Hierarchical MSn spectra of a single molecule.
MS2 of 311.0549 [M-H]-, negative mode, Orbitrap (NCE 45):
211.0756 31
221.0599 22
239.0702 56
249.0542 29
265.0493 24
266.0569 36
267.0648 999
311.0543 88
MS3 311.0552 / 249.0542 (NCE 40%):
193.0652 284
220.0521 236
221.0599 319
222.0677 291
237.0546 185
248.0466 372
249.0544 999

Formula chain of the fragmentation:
C17H11O6-, minus CH2O3 gives C16H9O3-
{"formula": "C17H12O6", "name": "KS IV", "smiles": "O=C(O)c1cc(-c2ccc(O)c(O)c2)c2cc(O)c(O)cc2c1"}
